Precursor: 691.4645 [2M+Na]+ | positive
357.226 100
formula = C18H30N4O2
instrument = Bruker timsTOF Pro 2
collision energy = 40 eV
ccs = 277.9
